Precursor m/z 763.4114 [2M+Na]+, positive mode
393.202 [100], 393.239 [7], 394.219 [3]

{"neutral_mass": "370.2117", "formula": "C19H26N6O2", "instrument": "Bruker timsTOF Pro 2", "collision_energy": "60 eV", "ccs": "283.8"}
